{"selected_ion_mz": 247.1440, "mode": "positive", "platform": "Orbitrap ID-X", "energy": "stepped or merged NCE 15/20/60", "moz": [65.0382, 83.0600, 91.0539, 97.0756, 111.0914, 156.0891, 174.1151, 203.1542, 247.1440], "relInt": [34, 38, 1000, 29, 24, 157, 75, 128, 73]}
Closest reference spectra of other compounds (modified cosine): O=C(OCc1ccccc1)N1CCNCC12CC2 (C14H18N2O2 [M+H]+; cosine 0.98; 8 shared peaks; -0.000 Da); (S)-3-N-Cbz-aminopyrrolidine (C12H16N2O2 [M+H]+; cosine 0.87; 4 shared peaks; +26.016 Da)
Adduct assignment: [M+H]+
So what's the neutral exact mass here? 246.1368
What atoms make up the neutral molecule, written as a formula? C14H18N2O2
What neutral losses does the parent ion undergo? CO2 (carbon dioxide) to 203.1542
Motif-indicating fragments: 91.0539 = benzyl/tropylium
RDBE: 7
Candidate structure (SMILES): O=C(OCc1ccccc1)N1CCNC2(CC2)C1
